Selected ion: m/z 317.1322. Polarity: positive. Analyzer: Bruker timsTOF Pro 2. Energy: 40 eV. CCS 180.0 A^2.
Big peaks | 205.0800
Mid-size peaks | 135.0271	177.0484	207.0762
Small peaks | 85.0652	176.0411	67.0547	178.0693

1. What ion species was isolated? [M+H]+
2. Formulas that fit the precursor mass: C12H23F2O5P (-0.6 ppm), C25H16 (-0.9 ppm), C17H20N2O2S (+1.2 ppm), C13H26ClFO3S (-8.2 ppm), C17H17FN2O3 (+8.2 ppm); 51 CHNOPSFCl formulas within 10 ppm
3. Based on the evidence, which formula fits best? C17H20N2O2S
4. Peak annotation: 205.0800 C11H13N2S+, 177.0484 C9H9N2S+, 176.0411 C9H8N2S+, 85.0652 C5H9O+
5. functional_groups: amide; benzene ring; thiazole
6. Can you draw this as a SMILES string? CCc1ccc(-c2csc(NC(=O)C3CCOCC3)n2)cc1
